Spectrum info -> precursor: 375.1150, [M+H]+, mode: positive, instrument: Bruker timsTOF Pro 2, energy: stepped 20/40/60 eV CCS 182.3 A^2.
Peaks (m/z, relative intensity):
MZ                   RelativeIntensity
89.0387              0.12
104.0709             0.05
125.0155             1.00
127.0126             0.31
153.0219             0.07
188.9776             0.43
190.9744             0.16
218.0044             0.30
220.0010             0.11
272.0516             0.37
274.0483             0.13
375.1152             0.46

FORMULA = C16H23ClN2O4S
SMILES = CCN(CC(=O)O)C1CCN(S(=O)(=O)c2cccc(C)c2Cl)CC1
